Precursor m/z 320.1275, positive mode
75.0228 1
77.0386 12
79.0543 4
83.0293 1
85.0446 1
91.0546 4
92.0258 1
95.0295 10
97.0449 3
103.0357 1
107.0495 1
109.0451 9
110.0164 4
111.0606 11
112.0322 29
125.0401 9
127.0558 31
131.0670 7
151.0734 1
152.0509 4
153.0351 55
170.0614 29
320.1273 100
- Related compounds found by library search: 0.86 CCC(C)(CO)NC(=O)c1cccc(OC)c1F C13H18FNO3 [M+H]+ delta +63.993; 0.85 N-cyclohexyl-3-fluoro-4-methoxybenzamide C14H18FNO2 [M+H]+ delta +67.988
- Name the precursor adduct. [M+H]+
- Anyone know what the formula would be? C15H17F4NO2
- Functional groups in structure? amide; methoxy; benzene ring; trifluoromethyl; aryl fluoride
- Molecular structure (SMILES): COc1ccc(C(=O)NC2CCCC(C(F)(F)F)C2)cc1F
- Which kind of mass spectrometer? Bruker timsTOF Pro 2
- Collision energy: 20/40/60 eV combined
- Collision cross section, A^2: 171.8
